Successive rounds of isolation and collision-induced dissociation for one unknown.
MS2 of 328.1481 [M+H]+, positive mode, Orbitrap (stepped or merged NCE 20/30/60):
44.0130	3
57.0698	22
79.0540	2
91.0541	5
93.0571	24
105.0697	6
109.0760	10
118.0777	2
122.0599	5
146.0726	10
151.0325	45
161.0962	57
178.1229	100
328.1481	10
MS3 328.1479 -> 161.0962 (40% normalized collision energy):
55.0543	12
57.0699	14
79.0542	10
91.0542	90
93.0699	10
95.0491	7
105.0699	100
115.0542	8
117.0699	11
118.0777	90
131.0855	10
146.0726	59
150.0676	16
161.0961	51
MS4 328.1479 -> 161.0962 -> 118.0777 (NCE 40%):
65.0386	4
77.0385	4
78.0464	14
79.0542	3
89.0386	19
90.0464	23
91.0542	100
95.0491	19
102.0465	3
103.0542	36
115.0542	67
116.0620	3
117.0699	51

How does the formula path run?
C18H22N3OS+ -(C7H9N3S)-> C11H13O+ -(C2H3O)-> C9H10+
- Which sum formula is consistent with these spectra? C18H21N3OS
- Structure, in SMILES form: CC(C)(C)c1ccc(C(=O)NC(=S)Nc2ccc(N)cc2)cc1
- Compound: Tenovin-3
